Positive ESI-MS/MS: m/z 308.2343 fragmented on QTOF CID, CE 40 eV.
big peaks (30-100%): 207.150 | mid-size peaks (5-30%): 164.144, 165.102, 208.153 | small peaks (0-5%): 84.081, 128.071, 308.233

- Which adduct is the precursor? [M+H]+
- Can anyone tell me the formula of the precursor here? C17H30N3O2+
- Diagnostic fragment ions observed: 84.081 = tetrahydropyridinium (piperidine type)
- Suggest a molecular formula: C17H29N3O2
- Tentative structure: O=C(NC1C2CCCC1CN(C1CC1)C2)N1CCCC(O)C1
